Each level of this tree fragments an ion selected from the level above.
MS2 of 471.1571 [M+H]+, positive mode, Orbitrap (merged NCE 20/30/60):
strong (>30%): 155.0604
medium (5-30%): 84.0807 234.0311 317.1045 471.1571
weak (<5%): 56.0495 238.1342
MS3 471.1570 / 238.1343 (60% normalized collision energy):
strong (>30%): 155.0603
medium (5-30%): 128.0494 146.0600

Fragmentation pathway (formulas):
C23H22F3N6S+, minus C8H6F3N3S gives C15H16N3+
1. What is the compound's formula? C23H21F3N6S
2. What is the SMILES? N#Cc1cc2cc(CN3CCC(Nc4ncnc5sc(CC(F)(F)F)cc45)CC3)ccc2[nH]1
